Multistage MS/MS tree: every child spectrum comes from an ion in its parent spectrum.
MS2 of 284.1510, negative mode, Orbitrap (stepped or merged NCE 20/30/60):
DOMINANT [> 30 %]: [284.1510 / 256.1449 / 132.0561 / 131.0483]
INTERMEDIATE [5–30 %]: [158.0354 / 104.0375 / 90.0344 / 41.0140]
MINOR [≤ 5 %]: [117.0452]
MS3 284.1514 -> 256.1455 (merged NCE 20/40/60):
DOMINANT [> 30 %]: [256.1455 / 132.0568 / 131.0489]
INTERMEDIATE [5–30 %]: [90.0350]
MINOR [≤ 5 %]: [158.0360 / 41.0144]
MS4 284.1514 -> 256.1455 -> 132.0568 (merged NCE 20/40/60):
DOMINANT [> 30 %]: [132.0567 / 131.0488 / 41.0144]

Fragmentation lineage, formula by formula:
C15H18N5O- -(N2)-> C15H18N3O-
- Which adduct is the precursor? [M-H]-
- Chemical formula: C15H19N5O
- In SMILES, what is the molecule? O=C(CC1CCCCC1)Nc1cccc(-n2cnnn2)c1
- Title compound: 2-CYCLOHEXYL-N-[3-(1H-1,2,3,4-TETRAAZOL-1-YL)PHENYL]ACETAMIDE
